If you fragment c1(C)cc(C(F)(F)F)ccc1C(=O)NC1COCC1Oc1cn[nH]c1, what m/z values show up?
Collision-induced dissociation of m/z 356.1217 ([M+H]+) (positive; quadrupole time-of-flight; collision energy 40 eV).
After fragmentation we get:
SMALL PEAKS:
109.0456
MID-SIZE PEAKS:
256.0954 [C13H13F3NO+]
BIG PEAKS:
159.0424 [C8H6F3+], 187.0377 [C9H6F3O+]
Ion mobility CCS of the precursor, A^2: 178.5
